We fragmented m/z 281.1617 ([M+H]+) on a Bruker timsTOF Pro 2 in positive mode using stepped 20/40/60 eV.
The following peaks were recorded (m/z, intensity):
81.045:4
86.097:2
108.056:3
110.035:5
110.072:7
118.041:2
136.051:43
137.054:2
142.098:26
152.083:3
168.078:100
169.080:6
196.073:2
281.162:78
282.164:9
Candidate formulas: C10H21FN4O4 (-0.9 ppm), C13H20N4O3 (+3.2 ppm), C12H25ClN2O3 (-3.4 ppm), C13H23ClF2N2 (+9.4 ppm); 13 CHNOPSFCl formulas within 10 ppm
Formula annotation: C13H20N4O3
Annotate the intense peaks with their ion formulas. 168.078 C7H10N3O2+, 152.083 C7H10N3O+, 142.098 C6H12N3O+, 136.051 C6H6N3O+, 110.072 C5H8N3+, 110.035 C4H4N3O+, 108.056 C5H6N3+, 81.045 C4H5N2+
Resolved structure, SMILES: COCCn1ccc(NC(=O)C(=O)NCC2CCC2)n1
Title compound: N-(cyclobutylmethyl)-N'-[1-(2-methoxyethyl)-1H-pyrazol-3-yl]ethanediamide
